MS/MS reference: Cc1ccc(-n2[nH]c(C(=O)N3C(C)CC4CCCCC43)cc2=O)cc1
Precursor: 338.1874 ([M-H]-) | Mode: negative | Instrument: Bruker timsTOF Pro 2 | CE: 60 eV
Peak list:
66.000 [10] [C3NO-], 106.064 [4]
106.066 [9] [C7H8N-], 130.063 [3]
130.066 [23] [C9H8N-], 130.074 [3]
131.062 [81] [C8H7N2-], 147.059 [4]
171.057 [100] [C10H7N2O-], 173.070 [4] [C10H9N2O-]
310.192 [3] [C19H24N3O-]
